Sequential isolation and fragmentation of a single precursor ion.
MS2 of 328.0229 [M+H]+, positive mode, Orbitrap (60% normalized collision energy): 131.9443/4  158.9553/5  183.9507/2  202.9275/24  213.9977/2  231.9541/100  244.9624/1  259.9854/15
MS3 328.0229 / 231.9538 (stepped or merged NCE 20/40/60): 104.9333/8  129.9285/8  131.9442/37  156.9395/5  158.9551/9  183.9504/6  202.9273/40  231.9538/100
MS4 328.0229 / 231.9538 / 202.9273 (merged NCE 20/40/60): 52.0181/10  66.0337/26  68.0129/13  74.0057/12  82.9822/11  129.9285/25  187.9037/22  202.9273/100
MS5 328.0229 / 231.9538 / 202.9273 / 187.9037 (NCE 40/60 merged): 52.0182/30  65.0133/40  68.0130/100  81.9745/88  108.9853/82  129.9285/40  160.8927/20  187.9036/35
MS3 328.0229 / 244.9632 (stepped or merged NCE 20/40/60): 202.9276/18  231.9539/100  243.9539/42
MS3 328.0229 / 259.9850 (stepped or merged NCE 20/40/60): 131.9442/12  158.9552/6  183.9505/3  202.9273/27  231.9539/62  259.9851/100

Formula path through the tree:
C11H15BrN5S+, minus C5H8N2 gives C6H7BrN3S+, minus CH3N gives C5H4BrN2S+, minus CH3 gives C4HBrN2S+
C11H15BrN5S+, minus C4H7N2 gives C7H8BrN3S+
C11H15BrN5S+, minus C3H4N2 gives C8H11BrN3S+
formula	C11H14BrN5S
smiles	CSc1ncc(Br)c(NCCCn2ccnc2)n1
